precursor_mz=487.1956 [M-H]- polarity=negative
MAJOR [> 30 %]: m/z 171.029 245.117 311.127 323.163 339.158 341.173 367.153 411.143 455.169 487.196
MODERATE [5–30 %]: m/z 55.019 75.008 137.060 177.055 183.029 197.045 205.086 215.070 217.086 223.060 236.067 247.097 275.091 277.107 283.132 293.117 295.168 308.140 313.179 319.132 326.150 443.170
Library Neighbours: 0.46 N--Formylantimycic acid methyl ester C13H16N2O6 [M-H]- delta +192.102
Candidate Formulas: C24H31F3O7 (+1.4 ppm), C26H32O9 (-3.6 ppm), C16H29N10O6P (+4.0 ppm); 138 CHNOPSFCl formulas within 5 ppm
Formula: C26H32O9
Fragments: 411.143 C23H23O7-, 367.153 C22H23O5-, 339.158 C21H23O4-
Smiles: C=C1CC2C3(C)C(=C(O)C(=O)C2(C)C2(C(=O)OC)C(=O)C(C)OC(=O)C12C)C(C)(C)C(=O)CC3O
Instrument: Orbitrap ID-X
Collision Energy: NCE 20/45/60 merged
